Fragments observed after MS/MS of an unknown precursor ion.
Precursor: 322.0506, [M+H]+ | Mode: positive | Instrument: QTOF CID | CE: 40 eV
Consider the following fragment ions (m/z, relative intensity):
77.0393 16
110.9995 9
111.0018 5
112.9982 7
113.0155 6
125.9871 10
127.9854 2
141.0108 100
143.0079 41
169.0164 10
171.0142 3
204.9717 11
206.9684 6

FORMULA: C12H16ClNO5S
SMILES: CCN(CCC(=O)O)S(=O)(=O)c1ccc(Cl)c(OC)c1
